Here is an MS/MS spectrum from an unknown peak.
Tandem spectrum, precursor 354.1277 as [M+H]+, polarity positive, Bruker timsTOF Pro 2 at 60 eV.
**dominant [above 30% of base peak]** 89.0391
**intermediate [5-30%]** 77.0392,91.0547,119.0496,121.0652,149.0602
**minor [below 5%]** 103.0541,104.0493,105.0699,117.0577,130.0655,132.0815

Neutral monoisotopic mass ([M+H]+): 354.1277 - 1.0073 = 353.1204 Da
Elemental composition C19H19N3O2S (+1.8 ppm, RDBE 12), picked from 82 formulas within 10 ppm.
Working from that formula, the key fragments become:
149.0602 C9H9O2+, loss of C10H11N3S
121.0652 C8H9O+, loss of C11H11N3OS
119.0496 C8H7O+, loss of C11H13N3OS
117.0577 C8H7N+, loss of C11H13N2O2S
91.0547 C7H7+, loss of C12H13N3O2S; benzyl/tropylium
89.0391 C7H5+, loss of C12H15N3O2S
77.0392 C6H5+, loss of C13H15N3O2S; phenyl
Annotation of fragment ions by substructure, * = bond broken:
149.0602 *C(=O)c1cccc(COC)c1
121.0652 *c1cccc(COC)c1
119.0496 *c1cccc(COC)c1
77.0392 *c1cccc(*)c1
The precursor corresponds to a C19H19N3O2S species with structure COCc1cccc(C(=O)Nc2nnc(-c3ccc(C)cc3C)s2)c1.
